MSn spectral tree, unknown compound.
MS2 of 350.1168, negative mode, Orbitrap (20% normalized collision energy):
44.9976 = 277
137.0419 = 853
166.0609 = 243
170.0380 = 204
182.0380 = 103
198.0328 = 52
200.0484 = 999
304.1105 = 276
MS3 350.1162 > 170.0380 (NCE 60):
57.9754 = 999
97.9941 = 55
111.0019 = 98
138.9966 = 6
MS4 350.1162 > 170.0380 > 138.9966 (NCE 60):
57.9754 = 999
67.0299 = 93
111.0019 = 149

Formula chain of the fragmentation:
C16H20N3O4S- -(C10H12O3)-> C6H8N3OS- -(CH5N)-> C5H3N2OS-
Q: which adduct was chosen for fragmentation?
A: [M+HCOO]-
Q: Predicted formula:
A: C15H19N3O2S
Q: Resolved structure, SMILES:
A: CNC(=O)Cn1c(CO)cnc1SCc1ccccc1C
